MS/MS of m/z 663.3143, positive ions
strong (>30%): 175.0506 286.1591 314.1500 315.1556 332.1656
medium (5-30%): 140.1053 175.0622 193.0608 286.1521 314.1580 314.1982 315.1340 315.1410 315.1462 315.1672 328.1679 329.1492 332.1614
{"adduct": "[2M+H]+", "formula": "C17H21N3O4", "fragments": "332.1614 C17H22N3O4+, 315.1340 C17H19N2O4+, 314.1500 C17H20N3O3+, 175.0506 C9H7N2O2+, 140.1053 C8H14NO+", "smiles": "Cn1c(=O)[nH]c2ccc(C(=O)NCC3(C(=O)O)CCCCC3)cc21", "name": "1-{[(3-methyl-2-oxo-2,3-dihydro-1H-1,3-benzodiazol-5-yl)formamido]methyl}cyclohexane-1-carboxylic acid", "instrument": "Bruker timsTOF Pro 2", "collision_energy": "40 eV", "ccs": "254.6"}
